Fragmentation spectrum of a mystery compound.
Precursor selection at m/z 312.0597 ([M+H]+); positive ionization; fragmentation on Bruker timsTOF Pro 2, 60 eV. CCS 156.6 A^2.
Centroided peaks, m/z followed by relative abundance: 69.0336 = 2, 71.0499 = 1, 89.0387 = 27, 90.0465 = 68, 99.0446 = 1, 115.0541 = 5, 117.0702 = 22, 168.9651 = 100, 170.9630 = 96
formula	C14H18BrNO2
name	N-[1-(2-bromophenyl)propan-2-yl]oxolane-3-carboxamide
smiles	CC(Cc1ccccc1Br)NC(=O)C1CCOC1
